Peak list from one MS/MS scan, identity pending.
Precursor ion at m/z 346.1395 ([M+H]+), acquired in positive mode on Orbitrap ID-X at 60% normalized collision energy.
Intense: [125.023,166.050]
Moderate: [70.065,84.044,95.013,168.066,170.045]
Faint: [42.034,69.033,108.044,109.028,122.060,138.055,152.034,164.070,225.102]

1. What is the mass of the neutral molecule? 345.1325
2. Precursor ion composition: C17H20N3O5+
3. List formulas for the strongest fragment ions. 168.066 C8H10NO3+; 166.050 C8H8NO3+; 95.013 C5H3O2+; 84.044 C4H6NO+; 70.065 C4H8N+; 69.033 C4H5O+
4. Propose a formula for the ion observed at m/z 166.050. C8H8NO3+
5. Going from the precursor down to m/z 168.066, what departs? C9H10N2O2
6. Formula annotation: C17H19N3O5
7. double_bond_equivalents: 10
8. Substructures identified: amide; methoxy; pyridine; piperazine; furan
9. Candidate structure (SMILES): COc1cc(=O)n(C)cc1C(=O)N1CCN(C(=O)c2ccco2)CC1
